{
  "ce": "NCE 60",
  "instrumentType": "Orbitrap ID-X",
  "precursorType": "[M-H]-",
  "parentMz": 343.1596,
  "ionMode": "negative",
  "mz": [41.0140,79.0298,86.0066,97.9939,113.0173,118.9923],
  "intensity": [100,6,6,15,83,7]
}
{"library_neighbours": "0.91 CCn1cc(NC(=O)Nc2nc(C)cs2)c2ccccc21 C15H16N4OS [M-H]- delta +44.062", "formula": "C18H24N4OS", "fragments": "113.0173 C4H5N2S-; 97.9939 C3H2N2S-; 86.0066 C3H4NS-; 79.0298 C4H3N2-; 41.0140 CHN2-", "smiles": "N(C(=O)Nc1ncc(C)s1)C1CCN(CCc2ccccc2)CC1"}
